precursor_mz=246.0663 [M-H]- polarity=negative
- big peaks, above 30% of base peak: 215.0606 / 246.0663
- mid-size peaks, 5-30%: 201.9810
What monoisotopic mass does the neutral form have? 247.0746
Which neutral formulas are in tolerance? C6H15ClFN3O4 (+0.3 ppm), C5H15F2N5S2 (-0.5 ppm), C15H9N3O (-4.0 ppm); 8 CHNOPSFCl formulas within 5 ppm
Which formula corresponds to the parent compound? C15H9N3O
Product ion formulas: 215.0606 C15H7N2-
Molecular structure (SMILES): O=Nc1c2[nH]c3ccccc3nc-2c2ccccc12
Instrument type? Orbitrap ID-X
Which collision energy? NCE 20/45/60 merged
